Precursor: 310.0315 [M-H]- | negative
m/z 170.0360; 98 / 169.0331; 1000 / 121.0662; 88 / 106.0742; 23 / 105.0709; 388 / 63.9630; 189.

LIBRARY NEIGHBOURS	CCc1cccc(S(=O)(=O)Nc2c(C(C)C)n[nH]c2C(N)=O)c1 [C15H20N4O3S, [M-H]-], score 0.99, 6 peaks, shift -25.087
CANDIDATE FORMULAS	C7H13F4N3O2S2 (+0.8 ppm), C14H14ClNO3S (+1.6 ppm), C10H12F2NO6P (+5.6 ppm); 75 CHNOPSFCl formulas within 10 ppm
FORMULA	C14H14ClNO3S
SMILES	Cc1ccc(S(=O)(=O)Nc2cc(Cl)ccc2O)cc1C
INSTRUMENT	Bruker timsTOF Pro 2
COLLISION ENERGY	40 eV
CCS	168.1
